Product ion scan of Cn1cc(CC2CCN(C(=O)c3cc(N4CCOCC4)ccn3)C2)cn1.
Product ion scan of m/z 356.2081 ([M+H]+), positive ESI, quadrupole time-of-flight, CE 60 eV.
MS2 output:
163.0870	100	C9H11N2O+
92.0500	20	C6H6N+
119.0610	14	C7H7N2+
135.0919	14	C8H11N2+
80.0497	10	C5H6N+
137.0713	9	C7H9N2O+
133.0764	9	C8H9N2+
107.0604	8	C6H7N2+
106.0653	8	C7H8N+
91.0294	7	C5H3N2+
93.0449	7	C5H5N2+
78.0342	7	C5H4N+
Ion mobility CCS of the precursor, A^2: 184.0
